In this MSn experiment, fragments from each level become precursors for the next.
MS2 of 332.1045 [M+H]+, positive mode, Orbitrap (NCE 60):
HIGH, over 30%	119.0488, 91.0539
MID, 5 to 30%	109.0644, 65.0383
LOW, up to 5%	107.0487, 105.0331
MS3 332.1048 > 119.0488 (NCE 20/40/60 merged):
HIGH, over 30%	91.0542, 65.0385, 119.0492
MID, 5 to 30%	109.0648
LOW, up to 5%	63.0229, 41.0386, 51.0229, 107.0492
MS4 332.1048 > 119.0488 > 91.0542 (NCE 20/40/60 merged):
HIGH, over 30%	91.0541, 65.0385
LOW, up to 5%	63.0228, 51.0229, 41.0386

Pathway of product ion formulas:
C18H19ClNO3+ -(C10H12ClNO2)-> C8H7O+ -(CO)-> C7H7+
1. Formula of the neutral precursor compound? C18H18ClNO3
2. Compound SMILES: Cc1ccccc1C(=O)OCC(=O)NCCc1ccc(Cl)cc1
